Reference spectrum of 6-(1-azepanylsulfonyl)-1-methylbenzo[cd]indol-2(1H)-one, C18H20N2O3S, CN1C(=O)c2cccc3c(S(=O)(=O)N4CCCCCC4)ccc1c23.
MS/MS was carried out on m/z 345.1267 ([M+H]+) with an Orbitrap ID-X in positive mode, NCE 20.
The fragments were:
strong (>30%): 246.022 [C12H8NO3S+]
medium (5-30%): 98.096 [C6H12N+] 182.060 [C12H8NO+] 198.055 246.056 345.125 [C18H21N2O3S+]
weak (<5%): 186.055 249.124
